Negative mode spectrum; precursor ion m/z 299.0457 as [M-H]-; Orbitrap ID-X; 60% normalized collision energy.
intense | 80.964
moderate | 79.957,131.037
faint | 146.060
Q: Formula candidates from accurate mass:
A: C15H12ClF3O (+0.3 ppm), C10H12N4O5S (+0.5 ppm), C13H9ClN6O (+1.1 ppm); 34 CHNOPSFCl formulas within 5 ppm
Q: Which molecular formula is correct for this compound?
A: C10H12N4O5S
Q: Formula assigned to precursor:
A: C10H11N4O5S-
Q: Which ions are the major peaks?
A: 131.037 C6H3N4-; 80.964 HO3S-; 79.957 O3S-
Q: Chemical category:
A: Indoles and derivatives
Q: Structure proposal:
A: CN1c2cc(O)c(N=NC(N)=O)cc2CC1S(=O)(=O)O
Q: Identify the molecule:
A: Carbazochrome sulfonic acid
